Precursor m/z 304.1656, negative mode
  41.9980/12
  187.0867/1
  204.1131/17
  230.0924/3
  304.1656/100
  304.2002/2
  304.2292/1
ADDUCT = [M-H]-
FORMULA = C16H23N3O3
RDBE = 7
GROUPS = amide, aniline nitrogen, carbamate, benzene ring, pyrrolidine
SMILES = N1(C(=O)OC(C)(C)C)CCC(C(=O)Nc2ccccc2N)C1
NAME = tert-butyl 3-[(2-aminophenyl)carbamoyl]pyrrolidine-1-carboxylate
INSTRUMENT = Orbitrap ID-X
COLLISION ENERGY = NCE 20
